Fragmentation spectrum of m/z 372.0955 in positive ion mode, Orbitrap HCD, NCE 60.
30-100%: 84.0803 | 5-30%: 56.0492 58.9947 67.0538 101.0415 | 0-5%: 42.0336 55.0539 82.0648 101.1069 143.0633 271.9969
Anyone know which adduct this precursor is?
[M+H]+
Candidate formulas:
C9H19ClFN9S2 (+1.3 ppm), C14H15F6N3S (-2.3 ppm), C16H22ClN3OS2 (-2.9 ppm), C16H13F4N3O3 (-2.9 ppm), C18H17ClF3NO2 (-4.8 ppm); 65 CHNOPSFCl formulas within 5 ppm
What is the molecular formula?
C14H15F6N3S
Main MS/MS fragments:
101.1069 C5H13N2+; 84.0803 C5H10N+; 67.0538 C5H7+; 58.9947 C2H3S+; 56.0492 C3H6N+; 55.0539 C4H7+
Proposed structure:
FC(F)(F)c1cc(NC(=S)NCC2CCCN2)cc(C(F)(F)F)c1
